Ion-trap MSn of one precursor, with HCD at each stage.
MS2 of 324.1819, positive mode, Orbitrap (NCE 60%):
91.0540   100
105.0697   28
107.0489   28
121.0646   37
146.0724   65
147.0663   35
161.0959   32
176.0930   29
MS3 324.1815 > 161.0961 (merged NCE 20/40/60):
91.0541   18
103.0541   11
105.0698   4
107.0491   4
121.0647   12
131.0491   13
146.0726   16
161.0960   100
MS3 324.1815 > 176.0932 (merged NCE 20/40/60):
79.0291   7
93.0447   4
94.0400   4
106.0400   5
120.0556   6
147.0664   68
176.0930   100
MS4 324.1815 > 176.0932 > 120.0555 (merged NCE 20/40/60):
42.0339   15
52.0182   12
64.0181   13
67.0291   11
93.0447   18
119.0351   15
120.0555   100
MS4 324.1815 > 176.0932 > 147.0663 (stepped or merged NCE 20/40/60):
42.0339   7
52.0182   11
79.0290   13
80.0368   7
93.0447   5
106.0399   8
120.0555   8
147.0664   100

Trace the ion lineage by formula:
C18H22N5O+ -(C7H9N5)-> C11H13O+
C18H22N5O+ -(C10H12O)-> C8H10N5+ -(C2H4N2)-> C6H6N3+
C18H22N5O+ -(C10H12O)-> C8H10N5+ -(CH3N)-> C7H7N4+
- Ionized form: [M+H]+
- From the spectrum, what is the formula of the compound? C18H21N5O
- SMILES: COc1cccc(C2CCCN2c2nc(C)nc3c2cnn3C)c1
